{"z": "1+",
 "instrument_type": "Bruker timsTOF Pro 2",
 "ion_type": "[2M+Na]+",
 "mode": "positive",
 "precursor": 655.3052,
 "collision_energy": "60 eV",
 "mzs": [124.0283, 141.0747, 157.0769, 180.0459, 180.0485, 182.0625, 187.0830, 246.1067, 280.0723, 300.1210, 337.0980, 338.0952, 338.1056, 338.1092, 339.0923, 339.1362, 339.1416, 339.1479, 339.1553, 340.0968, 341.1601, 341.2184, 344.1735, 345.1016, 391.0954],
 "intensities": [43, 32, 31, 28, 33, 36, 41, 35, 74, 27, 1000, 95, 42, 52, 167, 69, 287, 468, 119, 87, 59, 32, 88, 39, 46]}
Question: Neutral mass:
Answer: 316.1587
Question: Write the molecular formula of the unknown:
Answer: C18H21FN2O2
Question: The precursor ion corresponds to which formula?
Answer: C36H42F2N4NaO4+
Question: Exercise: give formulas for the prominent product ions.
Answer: 339.1479 C18H21FN2NaO2+
Question: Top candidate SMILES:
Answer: O=C(CC=Cc1cccc(F)c1)NCC1CC(=O)N(C2CC2)C1
